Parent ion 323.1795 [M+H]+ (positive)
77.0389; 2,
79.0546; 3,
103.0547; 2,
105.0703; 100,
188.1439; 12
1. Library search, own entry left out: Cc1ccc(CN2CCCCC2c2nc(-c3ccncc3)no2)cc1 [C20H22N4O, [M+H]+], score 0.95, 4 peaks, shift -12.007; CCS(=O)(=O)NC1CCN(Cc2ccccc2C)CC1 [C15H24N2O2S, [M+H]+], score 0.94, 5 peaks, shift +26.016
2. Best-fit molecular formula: C17H26N2O2S
3. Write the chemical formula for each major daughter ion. 188.1439 C13H18N+; 105.0703 C8H9+
4. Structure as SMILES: Cc1cccc(CN2CCC(N3CCS(=O)(=O)CC3)CC2)c1
5. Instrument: Bruker timsTOF Pro 2
6. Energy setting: 40 eV
7. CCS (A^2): 172.7
